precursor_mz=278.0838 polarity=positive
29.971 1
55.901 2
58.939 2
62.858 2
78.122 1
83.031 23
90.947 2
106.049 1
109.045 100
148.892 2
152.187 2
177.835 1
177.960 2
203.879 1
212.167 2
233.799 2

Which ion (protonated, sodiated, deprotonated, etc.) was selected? [M+H-H2O]+. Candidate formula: C14H14FNO5. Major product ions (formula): 109.045 C7H6F+; 83.031 C5H4F+. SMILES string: O=C(O)C1COCCN1C(=O)C1Cc2cc(F)ccc2O1. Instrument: Bruker timsTOF Pro 2. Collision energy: 60 eV.
